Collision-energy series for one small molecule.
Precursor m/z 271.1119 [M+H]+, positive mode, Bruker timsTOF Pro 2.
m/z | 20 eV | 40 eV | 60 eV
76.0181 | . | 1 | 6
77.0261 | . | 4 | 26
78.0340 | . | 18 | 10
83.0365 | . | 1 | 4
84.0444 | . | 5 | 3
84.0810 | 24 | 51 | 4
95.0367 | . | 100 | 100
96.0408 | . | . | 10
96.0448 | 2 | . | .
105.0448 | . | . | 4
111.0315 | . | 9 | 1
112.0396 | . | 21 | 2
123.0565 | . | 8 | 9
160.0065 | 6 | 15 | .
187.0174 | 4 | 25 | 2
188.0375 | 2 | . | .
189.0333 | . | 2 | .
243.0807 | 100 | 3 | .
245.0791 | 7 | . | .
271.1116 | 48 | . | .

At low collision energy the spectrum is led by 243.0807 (C10H15N2O3S+); at high energy, 95.0367 (C5H5NO+) takes over.
1. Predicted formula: C12H18N2O3S
2. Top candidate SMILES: C=C(C)CN(C)S(=O)(=O)c1ccc(OCC)nc1
3. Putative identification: 6-ethoxy-N-methyl-N-(2-methylprop-2-en-1-yl)pyridine-3-sulfonamide
